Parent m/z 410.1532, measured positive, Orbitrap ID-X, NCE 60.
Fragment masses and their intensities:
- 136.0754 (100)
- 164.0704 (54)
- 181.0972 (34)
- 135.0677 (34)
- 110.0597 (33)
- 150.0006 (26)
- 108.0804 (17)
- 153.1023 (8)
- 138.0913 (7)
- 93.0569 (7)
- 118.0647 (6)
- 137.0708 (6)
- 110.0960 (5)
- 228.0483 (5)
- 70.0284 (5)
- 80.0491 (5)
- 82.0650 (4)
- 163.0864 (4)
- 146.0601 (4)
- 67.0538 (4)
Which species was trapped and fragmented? [M+H]+. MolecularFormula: C22H23N3O3S. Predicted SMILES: NC(=O)C1CCN(C2CC(=O)N(c3ccccc3Sc3ccccc3)C2=O)CC1.
